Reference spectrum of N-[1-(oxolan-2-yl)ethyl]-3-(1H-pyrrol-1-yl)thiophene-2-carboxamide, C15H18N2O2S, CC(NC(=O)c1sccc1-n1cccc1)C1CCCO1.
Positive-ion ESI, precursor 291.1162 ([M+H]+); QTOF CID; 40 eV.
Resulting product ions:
178.014 [60] 176.017 [999] [C9H6NOS+] 150.021 [53] 148.022 [821] [C8H6NS+] 121.012 [67] 104.050 [240]
Ion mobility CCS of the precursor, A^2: 160.8
